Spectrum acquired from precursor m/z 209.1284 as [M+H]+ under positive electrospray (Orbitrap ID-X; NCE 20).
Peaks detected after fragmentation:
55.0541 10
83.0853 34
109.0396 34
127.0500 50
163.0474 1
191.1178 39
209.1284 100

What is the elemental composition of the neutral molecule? C11H16N2O2
Groups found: carboxylic acid; pyrazole
Structure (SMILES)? Cc1cc(C(=O)O)nn1C1CCCCC1
